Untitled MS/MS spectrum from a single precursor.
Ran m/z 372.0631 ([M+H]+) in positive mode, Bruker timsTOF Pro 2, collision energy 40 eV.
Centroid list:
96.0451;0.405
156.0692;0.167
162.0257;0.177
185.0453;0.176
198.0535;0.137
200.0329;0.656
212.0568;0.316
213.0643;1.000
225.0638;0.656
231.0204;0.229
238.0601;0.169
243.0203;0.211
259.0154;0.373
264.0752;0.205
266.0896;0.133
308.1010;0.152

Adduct [M+H]+ -> M = 372.0631 - 1.0073 = 371.0558 Da
Searched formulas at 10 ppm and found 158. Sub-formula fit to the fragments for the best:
C10H10FN9O4S -0.6 ppm, 100%
C15H12F3N3O3S +1.8 ppm, 100%
C13H9N9O3S +2.5 ppm, 100%
Tied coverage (C15H12F3N3O3S / C13H9N9O3S). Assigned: C15H12F3N3O3S | +1.8 ppm | RDBE 10
Taking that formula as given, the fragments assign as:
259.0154 C10H6F3N2OS+, loss of C5H7NO2
213.0643 C10H8F3N2+, loss of C5H5NO3S
Fragment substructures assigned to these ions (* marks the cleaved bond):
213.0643 *c1nccn1-c1ccc(C(F)(F)F)cc1
Formula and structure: C15H12F3N3O3S; Cc1cc(CS(=O)(=O)c2nccn2-c2ccc(C(F)(F)F)cc2)no1
